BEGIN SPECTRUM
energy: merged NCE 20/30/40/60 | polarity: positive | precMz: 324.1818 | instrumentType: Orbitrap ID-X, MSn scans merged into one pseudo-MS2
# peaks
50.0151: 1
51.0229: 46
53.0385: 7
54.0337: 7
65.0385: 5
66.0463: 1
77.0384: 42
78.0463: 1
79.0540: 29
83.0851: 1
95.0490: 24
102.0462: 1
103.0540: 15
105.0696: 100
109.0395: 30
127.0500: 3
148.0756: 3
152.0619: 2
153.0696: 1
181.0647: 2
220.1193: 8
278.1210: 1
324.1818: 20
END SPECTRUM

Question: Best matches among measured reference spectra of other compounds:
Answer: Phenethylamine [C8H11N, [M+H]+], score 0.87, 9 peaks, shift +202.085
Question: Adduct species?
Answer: [M+H]+
Question: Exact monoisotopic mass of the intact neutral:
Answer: 323.1746
Question: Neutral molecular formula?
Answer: C18H21N5O
Question: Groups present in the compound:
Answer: amide; benzene ring; pyrazole
Question: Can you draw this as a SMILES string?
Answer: Cc1ccccc1Cn1nc(C)c(NC(=O)c2ccn(C)n2)c1C
Question: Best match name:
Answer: N-[3,5-dimethyl-1-(2-methylbenzyl)-1H-pyrazol-4-yl]-1-methyl-1H-pyrazole-3-carboxamide
